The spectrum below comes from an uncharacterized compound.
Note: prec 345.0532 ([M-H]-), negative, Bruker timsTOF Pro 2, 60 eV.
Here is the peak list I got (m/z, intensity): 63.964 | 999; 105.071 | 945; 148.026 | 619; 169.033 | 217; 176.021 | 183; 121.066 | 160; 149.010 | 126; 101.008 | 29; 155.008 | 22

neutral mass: 346.0599
precursor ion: C14H12F3N2O3S-
fragments: 169.033 C8H9O2S-, 105.071 C8H9-, 63.964 O2S-
formula: C14H13F3N2O3S
rdbe: 8
groups: aniline nitrogen; sulfonamide; benzene ring; pyridine; trifluoromethyl
smiles: Cc1ccc(C)c(S(=O)(=O)Nc2cc(C(F)(F)F)c[nH]c2=O)c1
name: 2,5-dimethyl-N-[2-oxo-5-(trifluoromethyl)-1,2-dihydropyridin-3-yl]benzene-1-sulfonamide
